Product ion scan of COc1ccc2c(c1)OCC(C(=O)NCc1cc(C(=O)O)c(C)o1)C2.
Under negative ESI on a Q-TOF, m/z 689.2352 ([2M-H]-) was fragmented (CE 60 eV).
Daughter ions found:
110.061 100 C6H8NO-
123.046 5 C7H7O2-
164.066 6
164.072 26 C9H10NO2-
218.083 4 C12H12NO3-
300.126 3 C17H18NO4-
CCS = 255.7
